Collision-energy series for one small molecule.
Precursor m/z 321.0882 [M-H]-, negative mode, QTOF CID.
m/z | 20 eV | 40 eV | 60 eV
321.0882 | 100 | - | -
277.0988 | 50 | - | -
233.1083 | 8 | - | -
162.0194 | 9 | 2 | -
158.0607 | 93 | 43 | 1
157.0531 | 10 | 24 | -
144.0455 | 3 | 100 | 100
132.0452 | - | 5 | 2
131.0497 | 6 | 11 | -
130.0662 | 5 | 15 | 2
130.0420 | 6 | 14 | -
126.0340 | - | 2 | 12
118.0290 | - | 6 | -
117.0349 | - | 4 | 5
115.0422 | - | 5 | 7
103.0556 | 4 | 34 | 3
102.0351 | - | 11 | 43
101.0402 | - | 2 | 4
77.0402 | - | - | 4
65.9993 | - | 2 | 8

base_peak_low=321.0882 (C18H13N2O4-); base_peak_high=144.0455 (C9H6NO-)
Q: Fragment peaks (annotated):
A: 277.0988 C17H13N2O2-; 158.0607 C10H8NO-; 157.0531 C10H7NO-; 144.0455 C9H6NO-; 130.0662 C9H8N-; 126.0340 C9H4N-; 102.0351 C7H4N-
Q: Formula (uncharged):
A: C18H14N2O4
Q: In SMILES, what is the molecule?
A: O=C(Cc1cc(-c2ccccc2)on1)Nc1cccc(C(=O)O)c1
